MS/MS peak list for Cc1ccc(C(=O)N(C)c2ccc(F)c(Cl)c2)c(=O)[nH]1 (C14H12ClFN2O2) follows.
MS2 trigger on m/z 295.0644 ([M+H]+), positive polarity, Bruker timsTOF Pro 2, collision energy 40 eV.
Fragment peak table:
80.050:9,108.045:18,136.040:100
